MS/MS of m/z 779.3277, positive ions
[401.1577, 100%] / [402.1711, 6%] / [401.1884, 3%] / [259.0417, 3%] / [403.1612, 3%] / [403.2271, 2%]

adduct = [2M+Na]+
formula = C21H22N4O3
precursor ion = C42H44N8NaO6+
instrument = Bruker timsTOF Pro 2
collision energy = 60 eV
ccs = 270.0
